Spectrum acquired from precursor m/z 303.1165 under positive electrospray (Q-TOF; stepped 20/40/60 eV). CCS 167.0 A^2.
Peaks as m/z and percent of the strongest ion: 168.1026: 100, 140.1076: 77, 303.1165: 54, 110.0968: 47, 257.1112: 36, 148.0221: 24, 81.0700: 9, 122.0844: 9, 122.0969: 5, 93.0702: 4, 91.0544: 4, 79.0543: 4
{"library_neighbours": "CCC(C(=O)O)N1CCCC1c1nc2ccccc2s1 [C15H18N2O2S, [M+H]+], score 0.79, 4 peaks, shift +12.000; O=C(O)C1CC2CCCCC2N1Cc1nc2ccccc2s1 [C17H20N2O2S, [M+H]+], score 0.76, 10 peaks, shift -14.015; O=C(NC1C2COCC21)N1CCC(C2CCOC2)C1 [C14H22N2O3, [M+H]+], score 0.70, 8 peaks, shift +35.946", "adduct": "[M+H]+", "neutral_mass": "302.1089", "formula": "C16H18N2O2S", "smiles": "O=C(O)C1C2CCCC2CN1Cc1nc2ccccc2s1"}
